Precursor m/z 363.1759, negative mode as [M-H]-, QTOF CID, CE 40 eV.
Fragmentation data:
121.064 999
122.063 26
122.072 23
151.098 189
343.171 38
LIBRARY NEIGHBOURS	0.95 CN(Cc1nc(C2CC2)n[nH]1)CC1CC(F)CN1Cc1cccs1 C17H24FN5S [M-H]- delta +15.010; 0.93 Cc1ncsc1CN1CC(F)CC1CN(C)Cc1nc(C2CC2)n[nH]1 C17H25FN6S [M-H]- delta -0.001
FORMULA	C17H25FN6S
PRECURSOR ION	C17H24FN6S-
SMILES	Cc1nc(CN2CC(F)CC2CN(C)Cc2nc(C3CC3)n[nH]2)cs1
